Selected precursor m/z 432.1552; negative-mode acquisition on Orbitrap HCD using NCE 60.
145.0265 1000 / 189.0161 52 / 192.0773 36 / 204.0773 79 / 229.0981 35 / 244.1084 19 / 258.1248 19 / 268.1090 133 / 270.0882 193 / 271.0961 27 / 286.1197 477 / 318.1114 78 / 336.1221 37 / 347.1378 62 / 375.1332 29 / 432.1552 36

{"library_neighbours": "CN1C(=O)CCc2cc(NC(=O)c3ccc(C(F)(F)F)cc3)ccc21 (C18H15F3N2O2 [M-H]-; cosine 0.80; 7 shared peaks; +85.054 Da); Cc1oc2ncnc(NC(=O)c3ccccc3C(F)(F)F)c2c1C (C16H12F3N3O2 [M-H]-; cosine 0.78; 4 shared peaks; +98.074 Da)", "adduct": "[M-H]-", "candidate_formulas": "C15H29ClFN3O8 (-0.6 ppm), C22H22F3N3O3 (+2.7 ppm), C17H28F4NO5P (-3.8 ppm); 89 CHNOPSFCl formulas within 5 ppm", "formula": "C22H22F3N3O3", "precursor_ion": "C22H21F3N3O3-", "fragments": "347.1378 C19H18F3N2O-; 286.1197 C15H16N3O3-; 270.0882 C14H12N3O3-; 268.1090 C15H14N3O2-; 229.0981 C13H13N2O2-; 204.0773 C10H10N3O2-; 192.0773 C9H10N3O2-; 189.0161 C11H3F2O-", "smiles": "Cn1c2c(c(=O)n(C)c1=O)C(c1ccc(C(F)(F)F)cc1)C1=C(CC(C)(C)CC1=O)N2"}
